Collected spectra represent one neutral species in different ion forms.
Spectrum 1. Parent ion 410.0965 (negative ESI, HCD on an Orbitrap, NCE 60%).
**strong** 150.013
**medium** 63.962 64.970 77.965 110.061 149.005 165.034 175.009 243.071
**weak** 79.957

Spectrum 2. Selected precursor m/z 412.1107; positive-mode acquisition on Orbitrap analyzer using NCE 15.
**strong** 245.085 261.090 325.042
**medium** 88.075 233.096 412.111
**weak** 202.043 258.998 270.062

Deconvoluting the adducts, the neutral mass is 411.1038 from 410.0965 as [M-H]-; 411.1034 from 412.1107 as [M+H]+.
{"formula": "C16H21N5O4S2", "fragments": "from the [M-H]- precursor, 243.071 C12H11N4S-; 165.034 C4H9N2O3S-; 150.013 C6H4N3S-; 110.061 C6H8NO-; 64.970 HO2S-", "name": "N-(2,1,3-BENZOTHIADIAZOL-4-YL)-1-(MORPHOLINE-4-SULFONYL)PIPERIDINE-4-CARBOXAMIDE", "smiles": "O=C(Nc1cccc2nsnc12)C1CCN(S(=O)(=O)N2CCOCC2)CC1"}
